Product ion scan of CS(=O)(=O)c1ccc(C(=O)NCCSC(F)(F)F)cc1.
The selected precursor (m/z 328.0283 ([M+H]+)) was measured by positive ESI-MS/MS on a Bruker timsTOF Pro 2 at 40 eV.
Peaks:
92.0259 26
93.0341 137
106.0129 57
120.0217 46
121.0291 999
128.9989 149
147.0684 96
155.0175 25
163.0467 22
183.0117 706
185.0067 37
226.0532 135
242.0310 28
